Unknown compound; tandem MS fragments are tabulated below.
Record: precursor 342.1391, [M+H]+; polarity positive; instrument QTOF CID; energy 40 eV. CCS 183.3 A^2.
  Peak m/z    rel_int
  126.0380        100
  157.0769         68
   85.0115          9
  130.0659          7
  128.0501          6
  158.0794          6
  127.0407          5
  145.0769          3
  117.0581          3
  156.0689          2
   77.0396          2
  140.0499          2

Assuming [M+H]+, subtracting the adduct gives 342.1391 - 1.0073 = 341.1318 Da for the neutral.
At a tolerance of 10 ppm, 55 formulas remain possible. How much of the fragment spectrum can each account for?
C12H14F3N9 -1.8 ppm, 100%
C17H19N5OS +2.3 ppm, 97%
C9H15F4N9O -5.1 ppm, 100%
C14H17F2N5O3 +5.5 ppm, 100%
The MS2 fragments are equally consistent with C17H19N5OS and with C12H14F3N9; C17H19N5OS is the formula (+2.3 ppm, RDBE 11).
Identify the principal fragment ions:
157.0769 C10H9N2+, loss of C7H11N3OS
145.0769 C9H9N2+, loss of C8H11N3OS
128.0501 C9H6N+, loss of C8H14N4OS
126.0380 C6H8NS+, loss of C11H12N4O
Fragmentation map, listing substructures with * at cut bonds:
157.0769 *Cc1cnn(-c2ccccc2)c1
145.0769 *c1cnn(-c2ccccc2)c1
126.0380 *C(C)c1csc(C)n1
These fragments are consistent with 1-[1-(2-methyl-1,3-thiazol-4-yl)ethyl]-3-[(1-phenyl-1H-pyrazol-4-yl)methyl]urea, C17H19N5OS (Cc1nc(C(C)NC(=O)NCc2cnn(-c3ccccc3)c2)cs1).
